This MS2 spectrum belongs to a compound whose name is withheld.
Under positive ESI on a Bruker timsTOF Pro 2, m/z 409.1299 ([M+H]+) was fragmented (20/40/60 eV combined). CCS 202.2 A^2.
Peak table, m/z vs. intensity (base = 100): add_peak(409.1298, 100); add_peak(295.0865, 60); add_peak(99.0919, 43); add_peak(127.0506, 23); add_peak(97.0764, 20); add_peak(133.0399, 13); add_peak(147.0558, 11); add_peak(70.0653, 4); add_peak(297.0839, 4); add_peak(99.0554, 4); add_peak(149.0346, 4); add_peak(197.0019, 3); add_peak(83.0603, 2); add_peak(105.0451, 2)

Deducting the [M+H]+ adduct from the precursor gives 409.1299 - 1.0073 = 408.1226 Da.
Accurate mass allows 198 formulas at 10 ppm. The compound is C16H20N6O5S (+2.5 ppm, 10 rings plus double bonds).
Fragments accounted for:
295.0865 C12H15N4O3S+, loss of C4H6N2O2
147.0558 C8H7N2O+, loss of C8H14N4O4S
133.0399 C7H5N2O+, loss of C9H16N4O4S
127.0506 C5H7N2O2+, loss of C11H14N4O3S
99.0919 C5H11N2+, loss of C11H10N4O5S
97.0764 C5H9N2+, loss of C11H12N4O5S
70.0653 C4H8N+, loss of C12H13N5O5S
Likely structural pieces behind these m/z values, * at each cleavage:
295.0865 *CN1CCN(S(=O)(=O)c2ccc3[nH]c(=O)[nH]c3c2)CC1
133.0399 *c1ccc2[nH]c(=O)[nH]c2c1
127.0506 *CC(=O)N1CCNC1=O
99.0919 *CN1CCN(*)CC1
Result: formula C16H20N6O5S, SMILES O=C(CN1CCN(S(=O)(=O)c2ccc3[nH]c(=O)[nH]c3c2)CC1)N1CCNC1=O
